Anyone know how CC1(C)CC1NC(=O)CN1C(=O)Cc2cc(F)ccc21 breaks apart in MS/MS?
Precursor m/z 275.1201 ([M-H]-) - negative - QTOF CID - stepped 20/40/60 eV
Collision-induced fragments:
114.035,5
134.042,39
149.028,13
150.036,5
162.037,59
164.052,11
190.032,17
275.121,100
